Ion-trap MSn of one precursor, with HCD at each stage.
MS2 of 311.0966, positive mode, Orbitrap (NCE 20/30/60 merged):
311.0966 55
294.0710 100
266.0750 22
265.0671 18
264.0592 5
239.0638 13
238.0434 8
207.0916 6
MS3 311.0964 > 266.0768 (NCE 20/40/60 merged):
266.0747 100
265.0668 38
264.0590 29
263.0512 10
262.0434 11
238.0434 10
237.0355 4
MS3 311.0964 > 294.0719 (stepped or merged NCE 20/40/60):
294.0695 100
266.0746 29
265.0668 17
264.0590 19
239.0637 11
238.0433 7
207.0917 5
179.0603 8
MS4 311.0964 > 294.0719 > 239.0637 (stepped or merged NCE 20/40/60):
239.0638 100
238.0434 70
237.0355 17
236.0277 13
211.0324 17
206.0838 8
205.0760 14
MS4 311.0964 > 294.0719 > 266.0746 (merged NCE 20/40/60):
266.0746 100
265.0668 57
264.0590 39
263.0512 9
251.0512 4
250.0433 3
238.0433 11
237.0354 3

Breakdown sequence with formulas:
C16H15N4OS+ -(H3N)-> C16H12N3OS+ -(C2HNO)-> C14H11N2S+
C16H15N4OS+ -(H3N)-> C16H12N3OS+ -(CO)-> C15H12N3S+
Adduct: [M+H]+
Formula: C16H14N4OS
Smiles: NC(=O)c1sc2nc3c(c(-c4cccnc4)c2c1N)CCC3
